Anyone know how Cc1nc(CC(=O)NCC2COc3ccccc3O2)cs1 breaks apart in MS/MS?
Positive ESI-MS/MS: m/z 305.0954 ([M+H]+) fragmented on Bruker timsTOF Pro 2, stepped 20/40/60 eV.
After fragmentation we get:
70.9959 8
112.0223 60
119.0500 8
140.0171 24
149.0603 8
166.0869 17
287.0851 16
305.0966 100
CCS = 163.8
